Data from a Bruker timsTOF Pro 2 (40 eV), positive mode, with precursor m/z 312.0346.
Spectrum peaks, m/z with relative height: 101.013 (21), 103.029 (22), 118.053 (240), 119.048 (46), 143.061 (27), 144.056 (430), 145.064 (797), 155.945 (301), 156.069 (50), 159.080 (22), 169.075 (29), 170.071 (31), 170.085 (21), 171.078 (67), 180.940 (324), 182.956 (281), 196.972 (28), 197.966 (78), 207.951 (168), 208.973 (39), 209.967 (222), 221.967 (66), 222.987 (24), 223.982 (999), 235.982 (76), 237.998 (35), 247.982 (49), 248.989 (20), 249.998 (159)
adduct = [M+H]+
formula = C12H14BrN3O2
smiles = CC(O)C1CN(c2ncc(Br)cc2C#N)CCO1
name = 5-bromo-2-[2-(1-hydroxyethyl)morpholin-4-yl]pyridine-3-carbonitrile
